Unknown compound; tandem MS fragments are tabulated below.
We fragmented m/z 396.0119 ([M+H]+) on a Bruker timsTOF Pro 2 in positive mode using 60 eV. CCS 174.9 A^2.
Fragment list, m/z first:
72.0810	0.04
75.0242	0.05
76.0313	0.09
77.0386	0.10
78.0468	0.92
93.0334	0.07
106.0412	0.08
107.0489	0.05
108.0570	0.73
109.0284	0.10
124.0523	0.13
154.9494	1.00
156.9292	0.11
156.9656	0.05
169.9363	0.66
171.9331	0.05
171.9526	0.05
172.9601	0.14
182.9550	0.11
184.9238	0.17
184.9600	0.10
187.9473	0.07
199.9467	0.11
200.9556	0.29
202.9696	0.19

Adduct [M+H]+ -> M = 396.0119 - 1.0073 = 395.0046 Da
The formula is C13H18BrNO6S (+2.0 ppm, RDBE 5).
Annotated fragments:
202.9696 C7H8BrO2+, loss of C6H11NO4S
200.9556 C7H6BrO2+, loss of C6H13NO4S
199.9467 C7H5BrO2+, loss of C6H14NO4S
184.9600 C7H6BrO+, loss of C6H13NO5S
172.9601 C6H6BrO+, loss of C7H13NO5S
169.9363 C6H3BrO+, loss of C7H16NO5S
154.9494 C6H4Br+, loss of C7H15NO6S
108.0570 C7H8O+, loss of C6H11BrNO5S
77.0386 C6H5+, loss of C7H14BrNO6S; phenyl
Identified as 2-[N-(propan-2-yl)-4-bromo-2,5-dimethoxybenzenesulfonamido]acetic acid (C13H18BrNO6S); SMILES: COc1cc(S(=O)(=O)N(CC(=O)O)C(C)C)c(OC)cc1Br
